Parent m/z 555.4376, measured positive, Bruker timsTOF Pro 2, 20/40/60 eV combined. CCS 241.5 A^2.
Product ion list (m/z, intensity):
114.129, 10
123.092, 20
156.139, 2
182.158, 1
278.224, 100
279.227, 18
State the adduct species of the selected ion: [2M+H]+. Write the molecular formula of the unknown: C16H27N3O. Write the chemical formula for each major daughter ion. 278.224 C16H28N3O+, 123.092 C7H11N2+, 114.129 C7H16N+. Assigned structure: CCC1CCCN(C(=O)CC(C)c2c(C)n[nH]c2C)C1.
